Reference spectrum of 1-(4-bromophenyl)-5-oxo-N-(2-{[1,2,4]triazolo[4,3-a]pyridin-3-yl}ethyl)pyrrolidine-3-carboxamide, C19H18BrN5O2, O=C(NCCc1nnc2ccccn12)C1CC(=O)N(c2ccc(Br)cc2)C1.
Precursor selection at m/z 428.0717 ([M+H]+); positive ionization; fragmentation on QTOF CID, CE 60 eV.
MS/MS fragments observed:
| m/z | rel. int. | ion |
|---|---|---|
| 146.072 | 100 | C8H8N3+ |
| 93.045 | 27 | C5H5N2+ |
| 134.072 | 20 | C7H8N3+ |
| 163.098 | 16 | C8H11N4+ |
| 183.976 | 5 | C7H7BrN+ |
| 107.060 | 3 | C6H7N2+ |
| 133.064 | 2 |  |
Ion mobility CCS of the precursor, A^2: 181.6
